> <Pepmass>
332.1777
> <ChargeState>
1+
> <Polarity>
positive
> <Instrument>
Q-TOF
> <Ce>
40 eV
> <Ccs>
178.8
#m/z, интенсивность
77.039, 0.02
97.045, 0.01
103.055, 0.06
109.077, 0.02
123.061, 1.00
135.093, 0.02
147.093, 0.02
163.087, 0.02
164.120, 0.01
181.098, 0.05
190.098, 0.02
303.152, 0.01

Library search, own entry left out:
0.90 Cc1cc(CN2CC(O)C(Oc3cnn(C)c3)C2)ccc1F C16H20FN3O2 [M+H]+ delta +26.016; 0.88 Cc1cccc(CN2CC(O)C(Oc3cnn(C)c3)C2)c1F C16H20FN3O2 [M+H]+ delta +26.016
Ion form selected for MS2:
[M+H]+
Theoretical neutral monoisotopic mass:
331.1696
Molecular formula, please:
C18H22FN3O2
Key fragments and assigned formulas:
181.098 C9H13N2O2+, 123.061 C8H8F+
Which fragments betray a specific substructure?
77.039 = phenyl
Which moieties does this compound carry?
carboxylic acid, tertiary amine, benzene ring, pyrrolidine, pyrazole, aryl fluoride
Compound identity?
(3R,4S)-4-(1,5-dimethyl-1H-pyrazol-4-yl)-1-[(5-fluoro-2-methylphenyl)methyl]pyrrolidine-3-carboxylic acid
Structure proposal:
c1(CN2CC(C(=O)O)C(c3cnn(C)c3C)C2)cc(F)ccc1C
